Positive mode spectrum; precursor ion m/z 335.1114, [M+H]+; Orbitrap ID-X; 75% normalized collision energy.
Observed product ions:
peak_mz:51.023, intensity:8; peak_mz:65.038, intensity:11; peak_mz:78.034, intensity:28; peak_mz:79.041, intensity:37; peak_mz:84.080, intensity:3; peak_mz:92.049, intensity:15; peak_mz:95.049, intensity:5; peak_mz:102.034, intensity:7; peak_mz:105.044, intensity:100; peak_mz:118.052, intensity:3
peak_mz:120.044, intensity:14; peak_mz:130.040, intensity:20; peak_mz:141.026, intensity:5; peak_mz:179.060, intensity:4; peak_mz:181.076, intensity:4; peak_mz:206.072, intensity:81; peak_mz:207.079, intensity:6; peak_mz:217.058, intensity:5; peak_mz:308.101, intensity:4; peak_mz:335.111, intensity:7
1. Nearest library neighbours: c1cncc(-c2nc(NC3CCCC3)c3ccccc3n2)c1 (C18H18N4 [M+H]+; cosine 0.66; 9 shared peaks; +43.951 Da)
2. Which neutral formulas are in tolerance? C10H21ClF2N4O2S (-0.2 ppm), C14H10N10O (+0.7 ppm), C19H12F2N4 (+3.4 ppm); 43 CHNOPSFCl formulas within 5 ppm
3. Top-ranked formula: C19H12F2N4
4. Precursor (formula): C19H13F2N4+
5. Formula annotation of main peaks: 207.079 C13H9N3+; 206.072 C13H8N3+; 92.049 C6H6N+; 78.034 C5H4N+
6. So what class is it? Diazines / Pyrimidines and pyrimidine derivatives
7. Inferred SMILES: Fc1ccc(Nc2nc(-c3ccncc3)nc3ccccc23)cc1F
